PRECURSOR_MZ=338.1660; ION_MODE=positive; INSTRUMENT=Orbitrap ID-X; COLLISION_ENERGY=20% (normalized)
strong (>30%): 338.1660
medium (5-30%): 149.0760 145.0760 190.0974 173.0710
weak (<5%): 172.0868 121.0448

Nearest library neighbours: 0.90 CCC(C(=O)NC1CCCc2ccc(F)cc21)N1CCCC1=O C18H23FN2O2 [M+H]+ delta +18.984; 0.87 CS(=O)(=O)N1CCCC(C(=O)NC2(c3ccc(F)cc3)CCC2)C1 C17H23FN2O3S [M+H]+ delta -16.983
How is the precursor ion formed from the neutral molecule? [M+H]+
Exact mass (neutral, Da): 337.1590
Possible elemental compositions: C20H20FN3O (-0.9 ppm), C14H28ClN3O2S (-1.0 ppm), C11H23N5O7 (-3.0 ppm), C13H17F2N9 (+3.6 ppm), C15H23N5O2S (+4.4 ppm); 19 CHNOPSFCl formulas within 5 ppm
What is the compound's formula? C20H20FN3O
State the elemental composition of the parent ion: C20H21FN3O+
Annotated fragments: 190.0974 C10H12N3O+; 149.0760 C10H10F+; 145.0760 C9H9N2+
Resolved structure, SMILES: Cc1cccn2c(CC(=O)NCC3(c4ccc(F)cc4)CC3)cnc12
